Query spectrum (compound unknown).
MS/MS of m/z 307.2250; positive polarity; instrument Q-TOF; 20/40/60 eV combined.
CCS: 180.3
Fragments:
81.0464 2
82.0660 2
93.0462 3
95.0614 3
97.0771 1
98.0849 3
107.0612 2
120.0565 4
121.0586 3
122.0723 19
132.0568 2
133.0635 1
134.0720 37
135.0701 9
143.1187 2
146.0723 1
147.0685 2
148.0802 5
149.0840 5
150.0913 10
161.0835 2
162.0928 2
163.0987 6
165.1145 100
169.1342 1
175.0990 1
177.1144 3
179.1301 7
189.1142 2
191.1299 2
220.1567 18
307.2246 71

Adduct [M+H]+ -> M = 307.2250 - 1.0073 = 306.2177 Da
Within 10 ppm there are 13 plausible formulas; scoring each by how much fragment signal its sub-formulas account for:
C12H27FN6O2 -0.7 ppm, 94%
C13H31N4O2P -2.4 ppm, 75%
C15H26N6O +3.0 ppm, 94%
Tie-break: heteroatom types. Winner C15H26N6O (+3.0 ppm, RDBE 6); runner-up C12H27FN6O2 needs more element kinds.
Top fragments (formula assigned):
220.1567 C11H18N5+, loss of C4H9NO
179.1301 C9H15N4+, loss of C6H12N2O
165.1145 C8H13N4+, loss of C7H14N2O
163.0987 C8H11N4+, loss of C7H16N2O
150.0913 C9H12NO+, loss of C6H15N5
149.0840 C7H9N4+, loss of C8H18N2O
134.0720 C7H8N3+, loss of C8H19N3O
122.0723 C6H8N3+, loss of C9H19N3O
120.0565 C6H6N3+, loss of C9H21N3O
Pieces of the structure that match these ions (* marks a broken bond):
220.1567 *CN1CCN(c2nccnc2N(C)C)CC1
122.0723 *c1nccnc1N(C)C
120.0565 *c1nccnc1N(C)C
With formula C15H26N6O, the structure that explains the spectrum is CC(C)NC(=O)CN1CCN(c2nccnc2N(C)C)CC1.
